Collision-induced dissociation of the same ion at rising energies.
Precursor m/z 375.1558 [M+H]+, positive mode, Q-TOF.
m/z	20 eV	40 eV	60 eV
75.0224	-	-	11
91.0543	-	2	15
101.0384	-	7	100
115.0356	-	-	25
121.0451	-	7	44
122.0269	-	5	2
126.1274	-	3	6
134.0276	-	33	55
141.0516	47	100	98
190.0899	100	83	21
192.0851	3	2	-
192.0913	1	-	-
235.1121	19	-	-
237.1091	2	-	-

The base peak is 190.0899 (C8H16NO2S+) when the collision energy is low and 101.0384 (C8H5+) when it is high.
- For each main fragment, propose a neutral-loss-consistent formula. 190.0899 C8H16NO2S+; 141.0516 C8H7F2+; 134.0276 C4H8NO2S+; 121.0451 C8H6F+; 115.0356 C6H5F2+; 101.0384 C8H5+; 91.0543 C7H7+; 75.0224 C6H3+
- Molecular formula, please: C17H24F2N2O3S
- Inferred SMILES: CCCCC(C(=O)NC(C)c1ccc(F)c(F)c1)N1CCCS1(=O)=O
